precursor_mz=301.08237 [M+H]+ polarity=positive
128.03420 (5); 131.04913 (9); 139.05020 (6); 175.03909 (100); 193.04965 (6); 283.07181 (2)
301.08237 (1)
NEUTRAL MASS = 300.0746
FORMULA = C15H12N2O5
FRAGMENTS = 175.03909 C10H7O3+, 139.05020 C6H7N2O2+, 131.04913 C9H7O+
SMILES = c1nc(C(=O)NCc2c(C(=O)O)oc3ccccc23)c(C)o1
INSTRUMENT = Orbitrap ID-X
COLLISION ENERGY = NCE 20
